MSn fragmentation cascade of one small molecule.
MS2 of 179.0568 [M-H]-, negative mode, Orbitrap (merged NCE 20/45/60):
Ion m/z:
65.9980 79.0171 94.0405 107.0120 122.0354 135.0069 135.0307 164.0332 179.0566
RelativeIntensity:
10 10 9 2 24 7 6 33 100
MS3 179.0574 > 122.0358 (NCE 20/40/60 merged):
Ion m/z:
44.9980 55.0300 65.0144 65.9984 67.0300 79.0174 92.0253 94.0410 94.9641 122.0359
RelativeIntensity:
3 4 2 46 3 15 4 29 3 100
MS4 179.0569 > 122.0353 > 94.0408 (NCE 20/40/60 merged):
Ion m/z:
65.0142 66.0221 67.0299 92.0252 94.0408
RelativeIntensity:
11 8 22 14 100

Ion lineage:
C7H7N4O2- -(C2H3NO)-> C5H4N3O- -(CO)-> C4H4N3-
- MolecularFormula: C7H8N4O2
- Give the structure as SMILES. Cn1c(=O)c2[nH]cnc2n(C)c1=O
- Annotated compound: theophylline
- Known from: Paullinia cupana, Ilex paraguariensis, Theobroma cacao, Camellia sinensis, among others
